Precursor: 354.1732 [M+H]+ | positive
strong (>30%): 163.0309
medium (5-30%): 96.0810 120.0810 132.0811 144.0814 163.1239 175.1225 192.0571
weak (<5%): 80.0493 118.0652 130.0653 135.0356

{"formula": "C19H20FN5O", "smiles": "CN1CCC(CNC(=O)c2cc(F)cc3[nH]cnc23)C1c1cccnc1", "name": "6-fluoro-N-{[(2R,3S)-1-methyl-2-(pyridin-3-yl)pyrrolidin-3-yl]methyl}-1H-1,3-benzodiazole-4-carboxamide", "instrument": "Bruker timsTOF Pro 2", "collision_energy": "40 eV", "ccs": "186.4"}
